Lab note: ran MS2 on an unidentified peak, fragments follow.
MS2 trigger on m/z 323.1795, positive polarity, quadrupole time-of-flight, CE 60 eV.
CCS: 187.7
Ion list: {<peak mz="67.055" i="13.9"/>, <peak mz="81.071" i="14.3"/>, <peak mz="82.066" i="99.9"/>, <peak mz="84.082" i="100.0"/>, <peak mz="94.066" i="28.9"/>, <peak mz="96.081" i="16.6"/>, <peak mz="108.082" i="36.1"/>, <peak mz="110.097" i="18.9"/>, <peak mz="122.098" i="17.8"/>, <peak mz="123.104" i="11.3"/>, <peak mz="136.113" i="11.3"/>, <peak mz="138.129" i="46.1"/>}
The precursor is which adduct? [M+H]+. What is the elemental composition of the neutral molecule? C17H26N2O2S. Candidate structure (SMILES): C=C(C)CN1CCC(Nc2ccc(S(=O)(=O)CC)cc2)CC1.
